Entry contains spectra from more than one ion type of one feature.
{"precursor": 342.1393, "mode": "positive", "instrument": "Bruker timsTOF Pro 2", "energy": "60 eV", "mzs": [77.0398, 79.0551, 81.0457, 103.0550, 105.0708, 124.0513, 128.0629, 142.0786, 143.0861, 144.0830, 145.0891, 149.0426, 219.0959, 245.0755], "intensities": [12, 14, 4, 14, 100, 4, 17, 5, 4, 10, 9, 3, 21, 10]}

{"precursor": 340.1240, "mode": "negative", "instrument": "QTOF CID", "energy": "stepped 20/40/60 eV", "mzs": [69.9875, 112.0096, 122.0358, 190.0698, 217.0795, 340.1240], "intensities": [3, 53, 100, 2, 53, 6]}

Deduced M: 341.1320 from 342.1393 as [M+H]+; 341.1313 from 340.1240 as [M-H]-.
1. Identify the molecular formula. C17H19N5OS
2. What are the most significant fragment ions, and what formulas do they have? from the [M+H]+ precursor, 219.0959 C12H15N2S+; 105.0708 C8H9+; 103.0550 C8H7+; 79.0551 C6H7+; 77.0398 C6H5+
3. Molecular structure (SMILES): Cc1ccc(Cc2sc(NC(=O)Nc3c[nH]nc3C)nc2C)cc1
